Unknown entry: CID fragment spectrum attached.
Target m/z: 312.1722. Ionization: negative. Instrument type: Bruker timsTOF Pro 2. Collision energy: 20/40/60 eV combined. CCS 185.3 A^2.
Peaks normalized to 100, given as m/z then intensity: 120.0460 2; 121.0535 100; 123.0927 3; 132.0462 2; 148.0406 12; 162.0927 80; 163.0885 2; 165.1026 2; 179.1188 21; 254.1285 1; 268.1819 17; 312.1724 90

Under [M-H]-, neutral M equals 312.1722 + 1.0073 = 313.1795 Da.
Within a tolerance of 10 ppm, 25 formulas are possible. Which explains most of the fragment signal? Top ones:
C18H23N3O2 +1.4 ppm, 100%
C15H24FN3O3 -2.2 ppm, 100%
C8H21F2N9O2 +2.7 ppm, 93%
C13H24ClN7 +4.2 ppm, 92%
Coverage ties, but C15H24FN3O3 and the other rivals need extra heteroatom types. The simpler C18H23N3O2 is right (+1.4 ppm; RDBE 9).
Product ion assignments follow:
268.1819 C17H22N3-, loss of CO2
162.0927 C10H12NO-, loss of C8H10N2O
148.0406 C8H6NO2-, loss of C10H16N2
123.0927 C7H11N2-, loss of C11H11NO2
121.0535 C7H7NO-, loss of C11H15N2O
Fragmentation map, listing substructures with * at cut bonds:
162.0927 *N1CC(C)Oc2cc(C)ccc21
123.0927 *c1cc(C(C)(C)C)n[nH]1
Conclusion: 4-(3-tert-butyl-1H-pyrazole-5-carbonyl)-2,7-dimethyl-3,4-dihydro-2H-1,4-benzoxazine, C18H23N3O2, Cc1ccc2c(c1)OC(C)CN2C(=O)c1cc(C(C)(C)C)n[nH]1.
The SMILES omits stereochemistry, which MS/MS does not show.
